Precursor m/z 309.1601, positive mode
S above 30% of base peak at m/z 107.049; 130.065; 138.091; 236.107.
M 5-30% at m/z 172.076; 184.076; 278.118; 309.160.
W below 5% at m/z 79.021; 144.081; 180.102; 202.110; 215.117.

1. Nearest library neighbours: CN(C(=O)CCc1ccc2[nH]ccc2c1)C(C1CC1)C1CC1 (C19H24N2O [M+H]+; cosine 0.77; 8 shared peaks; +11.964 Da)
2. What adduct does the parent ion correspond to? [M+H]+
3. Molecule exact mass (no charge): 308.1525
4. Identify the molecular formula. C19H20N2O2
5. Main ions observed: 278.118 C18H16NO2+; 172.076 C11H10NO+; 138.091 C8H12NO+; 130.065 C9H8N+; 107.049 C7H7O+
6. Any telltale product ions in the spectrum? 130.065 = indolylmethyl (quinolinium)
7. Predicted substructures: amide; phenol; benzene ring; indole
8. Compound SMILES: CN(Cc1cccc(O)c1)C(=O)CCc1c[nH]c2ccccc12
9. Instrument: Orbitrap ID-X
10. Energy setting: NCE 20
